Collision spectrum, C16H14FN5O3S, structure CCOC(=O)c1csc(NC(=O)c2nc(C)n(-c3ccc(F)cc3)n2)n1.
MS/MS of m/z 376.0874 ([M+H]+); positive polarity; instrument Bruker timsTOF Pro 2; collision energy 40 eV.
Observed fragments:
135.036: 50, 136.056: 51, 152.976: 134
178.078: 46, 204.057: 1000, 222.068: 59
231.068: 57, 302.051: 38, 330.047: 244
